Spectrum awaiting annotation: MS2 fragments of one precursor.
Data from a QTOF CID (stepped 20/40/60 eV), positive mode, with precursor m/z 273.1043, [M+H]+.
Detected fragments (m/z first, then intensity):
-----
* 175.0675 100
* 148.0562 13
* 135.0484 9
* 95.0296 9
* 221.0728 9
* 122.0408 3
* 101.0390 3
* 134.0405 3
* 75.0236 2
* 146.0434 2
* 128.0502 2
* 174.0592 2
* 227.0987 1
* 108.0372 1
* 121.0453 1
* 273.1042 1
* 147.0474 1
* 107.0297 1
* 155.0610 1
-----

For [M+H]+ the neutral molecule weighs 273.1043 - 1.0073 = 272.0970.
At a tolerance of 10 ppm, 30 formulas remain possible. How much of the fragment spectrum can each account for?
C13H18FO3P -2.7 ppm, 72%
C6H15F2N6O2P +3.0 ppm, 92%
C15H13FN2O2 +3.4 ppm, 98%
C8H10F2N8O +9.0 ppm, 92%
C10H11F3N6 -9.9 ppm, 92%
Peak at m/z 221.0728: consistent with C11H10FN2O2+ from C15H13FN2O2, impossible for C10H11F3N6.
Final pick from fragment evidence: C15H13FN2O2, at +3.4 ppm, RDBE 10.
Here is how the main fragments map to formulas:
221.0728 C11H10FN2O2+, loss of C4H4
175.0675 C10H8FN2+, loss of C5H6O2
95.0296 C6H4F+, loss of C9H10N2O2
Rough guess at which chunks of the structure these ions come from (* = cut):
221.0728 *OC(=O)Cc1ccn(-c2ccc(F)cc2)n1
175.0675 *Cc1ccn(-c2ccc(F)cc2)n1
95.0296 *c1ccc(F)cc1
What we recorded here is but-3-yn-2-yl 2-[1-(4-fluorophenyl)-1H-pyrazol-3-yl]acetate, with formula C15H13FN2O2 and SMILES C#CC(C)OC(=O)Cc1ccn(-c2ccc(F)cc2)n1.
